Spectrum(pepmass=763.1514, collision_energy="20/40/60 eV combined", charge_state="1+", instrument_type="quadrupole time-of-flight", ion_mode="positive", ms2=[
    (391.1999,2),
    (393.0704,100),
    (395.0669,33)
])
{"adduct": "[2M+Na]+", "formula": "C16H14ClF3N4O", "rdbe": "10"}
